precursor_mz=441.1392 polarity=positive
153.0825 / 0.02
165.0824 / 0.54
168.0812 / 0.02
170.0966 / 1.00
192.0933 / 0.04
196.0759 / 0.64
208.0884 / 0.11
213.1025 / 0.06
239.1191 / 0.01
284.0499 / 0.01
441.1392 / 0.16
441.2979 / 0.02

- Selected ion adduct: [M+H]+
- Which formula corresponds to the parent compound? C22H21FN4O3S
- Main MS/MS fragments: 196.0759 C13H10NO+; 170.0966 C12H12N+; 165.0824 C9H10FN2+
- Rings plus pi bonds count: 14
- Putative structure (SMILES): CN1c2ccc(F)cc2N(CCNC(=O)N(c2ccccc2)c2ccccc2)S1(=O)=O
- Instrument: Orbitrap ID-X
- Energy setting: NCE 20%
